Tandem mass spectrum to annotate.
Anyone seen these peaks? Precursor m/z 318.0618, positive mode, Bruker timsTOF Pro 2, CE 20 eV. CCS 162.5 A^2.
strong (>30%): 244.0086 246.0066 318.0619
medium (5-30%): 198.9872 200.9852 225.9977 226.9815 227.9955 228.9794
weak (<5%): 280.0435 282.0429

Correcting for [M+H]+, the parent compound comes out at 318.0618 - 1.0073 = 317.0545 Da.
Allowing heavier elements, C12H17BrFN3O fits at +2.0 ppm (RDBE 5).
Annotated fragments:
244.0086 C8H11BrN3O+, loss of C4H7F
226.9815 C8H8BrN2O+, loss of C4H10FN
225.9977 C8H9BrN3+, loss of C4H9FO
Verdict: CC(C)c1ncc(Br)c(C(=O)NC(C)(C)CF)n1 (formula C12H17BrFN3O).
